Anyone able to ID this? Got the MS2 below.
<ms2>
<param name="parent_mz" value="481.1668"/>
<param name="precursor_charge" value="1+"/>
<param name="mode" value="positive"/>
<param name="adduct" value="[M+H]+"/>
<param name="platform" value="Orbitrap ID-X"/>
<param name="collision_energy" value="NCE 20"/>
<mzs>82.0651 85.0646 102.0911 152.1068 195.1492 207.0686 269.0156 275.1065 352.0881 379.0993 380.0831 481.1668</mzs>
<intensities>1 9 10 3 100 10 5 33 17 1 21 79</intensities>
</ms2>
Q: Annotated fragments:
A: 380.0831 C17H19ClN3O3S+; 352.0881 C16H19ClN3O2S+; 195.1492 C11H19N2O+; 102.0911 C5H12NO+; 85.0646 C5H9O+
Q: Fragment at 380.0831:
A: C17H19ClN3O3S+
Q: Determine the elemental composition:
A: C22H29ClN4O4S
Q: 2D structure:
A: Cc1nn(-c2ccc(Cl)cc2)c(C)c1S(=O)(=O)N1CCC(C(=O)NCC2CCCO2)CC1
Q: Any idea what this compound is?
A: 1-{[1-(4-CHLOROPHENYL)-3,5-DIMETHYL-1H-PYRAZOL-4-YL]SULFONYL}-N-[(OXOLAN-2-YL)METHYL]PIPERIDINE-4-CARBOXAMIDE
